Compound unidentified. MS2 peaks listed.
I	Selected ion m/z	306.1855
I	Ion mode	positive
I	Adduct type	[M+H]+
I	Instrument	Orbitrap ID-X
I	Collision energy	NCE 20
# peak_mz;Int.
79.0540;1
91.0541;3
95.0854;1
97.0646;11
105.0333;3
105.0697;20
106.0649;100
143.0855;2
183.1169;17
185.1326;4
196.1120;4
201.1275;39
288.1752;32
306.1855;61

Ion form [M+H]+; neutral M computed as 306.1855 - 1.0073 = 305.1782.
The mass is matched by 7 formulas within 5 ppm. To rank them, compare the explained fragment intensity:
C21H23NO +0.8 ppm, 100%
C18H24FNO2 -2.9 ppm, 98%
C11H21F2N7O +2.2 ppm, 84%
C8H22F3N7O2 -1.6 ppm, 38%
C13H25ClFN5 -0.1 ppm, 26%
Selected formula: C21H23NO (error +0.8 ppm, RDBE 11).
Taking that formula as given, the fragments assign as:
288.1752 C21H22N+, loss of water (H2O)
201.1275 C14H17O+, loss of C7H7N
183.1169 C14H15+, loss of C7H9NO
106.0649 C7H8N+, loss of C14H16O
105.0697 C8H9+, loss of C13H15NO
Verdict: CC12CCCC(=O)C1C(c1ccccc1)NC2c1ccccc1 (formula C21H23NO).
